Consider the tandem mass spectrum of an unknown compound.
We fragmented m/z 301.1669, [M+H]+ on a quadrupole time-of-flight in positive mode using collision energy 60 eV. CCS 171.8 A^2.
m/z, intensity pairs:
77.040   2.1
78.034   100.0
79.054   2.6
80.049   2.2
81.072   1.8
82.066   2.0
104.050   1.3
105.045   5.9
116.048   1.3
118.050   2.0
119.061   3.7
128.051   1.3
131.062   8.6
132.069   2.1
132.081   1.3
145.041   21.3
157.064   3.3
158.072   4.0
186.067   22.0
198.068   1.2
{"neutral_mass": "300.1586", "precursor_ion": "C16H21N4O2+", "fragments": "186.067 C10H8N3O+; 158.072 C9H8N3+; 145.041 C8H5N2O+; 78.034 C5H4N+", "formula": "C16H20N4O2", "rdbe": "9", "groups": "amide, alcohol, pyridine, pyrrolidine, pyrazole", "smiles": "Cc1c(C(=O)N2CC(C)C(CO)C2)cnn1-c1ccccn1"}
